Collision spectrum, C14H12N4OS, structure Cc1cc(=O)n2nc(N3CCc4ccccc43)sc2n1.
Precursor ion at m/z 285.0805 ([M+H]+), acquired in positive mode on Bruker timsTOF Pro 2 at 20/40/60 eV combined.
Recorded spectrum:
{"peaks": [[91.055, 318], [116.050, 24], [117.058, 159], [118.066, 269], [128.050, 80], [141.012, 29], [143.061, 84], [144.068, 137], [285.082, 999]]}
Ion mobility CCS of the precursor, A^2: 160.8
